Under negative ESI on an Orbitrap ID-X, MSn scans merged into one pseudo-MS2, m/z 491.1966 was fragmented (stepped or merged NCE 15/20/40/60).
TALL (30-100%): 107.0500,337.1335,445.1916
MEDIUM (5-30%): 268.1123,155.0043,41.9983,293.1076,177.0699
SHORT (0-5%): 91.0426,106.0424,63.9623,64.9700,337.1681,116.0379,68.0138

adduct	[M+HCOO]-
formula	C22H30N4O4S
fragments	445.1916 C22H29N4O4S-, 337.1335 C15H21N4O3S-, 107.0500 C7H7O-
smiles	Cc1ccccc1OCCNC(=O)Nc1cccc(S(=O)(=O)N2CCCN(C)CC2)c1
